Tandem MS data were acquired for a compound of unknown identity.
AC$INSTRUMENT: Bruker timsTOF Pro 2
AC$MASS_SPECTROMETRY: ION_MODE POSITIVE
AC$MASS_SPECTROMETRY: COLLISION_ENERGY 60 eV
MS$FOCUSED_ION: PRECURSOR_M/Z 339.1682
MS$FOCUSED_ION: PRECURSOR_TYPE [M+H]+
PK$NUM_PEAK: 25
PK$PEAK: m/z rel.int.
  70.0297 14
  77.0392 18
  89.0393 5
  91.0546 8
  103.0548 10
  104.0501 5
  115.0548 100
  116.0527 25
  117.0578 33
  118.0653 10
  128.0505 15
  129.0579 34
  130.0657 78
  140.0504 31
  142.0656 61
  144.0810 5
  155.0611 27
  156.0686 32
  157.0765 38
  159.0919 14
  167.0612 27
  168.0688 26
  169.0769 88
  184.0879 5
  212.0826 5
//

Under [M+H]+, neutral M equals 339.1682 - 1.0073 = 338.1609 Da.
Candidate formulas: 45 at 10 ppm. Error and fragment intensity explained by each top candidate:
C16H18N8O +1.7 ppm, 95%
C21H20F2N2 +4.3 ppm, 93%
C18H24F2N2S -5.6 ppm, 93%
C20H22N2O3 -6.3 ppm, 93%
C13H22N8OS -8.3 ppm, 94%
Assigned: C16H18N8O; ppm error +1.7; rings + double bonds 12.
Peak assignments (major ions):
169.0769 C11H9N2+, loss of C5H10N6O
167.0612 C11H7N2+, loss of C5H12N6O
157.0765 C10H9N2+, loss of C6H10N6O
156.0686 C10H8N2+, loss of C6H11N6O
155.0611 C10H7N2+, loss of C6H12N6O
142.0656 C10H8N+, loss of C6H11N7O
140.0504 C10H6N+, loss of C6H13N7O
Which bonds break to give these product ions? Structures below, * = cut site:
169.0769 *Cc1cnn(-c2ccccc2)c1C*
167.0612 *Cc1cnn(-c2ccccc2)c1C*
Result: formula C16H18N8O, SMILES CC(NC(=O)N1Cc2cnn(-c3ccccc3)c2C1)c1nnnn1C
